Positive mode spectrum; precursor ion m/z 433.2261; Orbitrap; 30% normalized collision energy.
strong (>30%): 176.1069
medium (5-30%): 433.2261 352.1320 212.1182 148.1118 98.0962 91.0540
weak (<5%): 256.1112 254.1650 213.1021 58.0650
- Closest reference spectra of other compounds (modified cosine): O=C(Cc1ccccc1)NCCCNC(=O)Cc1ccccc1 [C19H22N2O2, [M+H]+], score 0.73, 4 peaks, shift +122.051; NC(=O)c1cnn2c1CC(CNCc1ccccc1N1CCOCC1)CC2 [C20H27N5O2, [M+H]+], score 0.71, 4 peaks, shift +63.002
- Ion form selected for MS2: [M+H]+
- So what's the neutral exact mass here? 432.2195
- Candidate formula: C22H32N4O3S
- Formula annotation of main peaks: 212.1182 C13H14N3+, 176.1069 C11H14NO+, 148.1118 C10H14N+, 98.0962 C6H12N+, 91.0540 C7H7+
- Contained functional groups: amide, sulfonamide, benzene ring, piperidine, pyrazole
- Translate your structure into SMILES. Cc1nn(Cc2ccc(C(=O)NC(C)C)cc2)c(C)c1S(=O)(=O)N1CCC(C)CC1
- Which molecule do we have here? 4-({3,5-DIMETHYL-4-[(4-METHYLPIPERIDIN-1-YL)SULFONYL]-1H-PYRAZOL-1-YL}METHYL)-N-(PROPAN-2-YL)BENZAMIDE
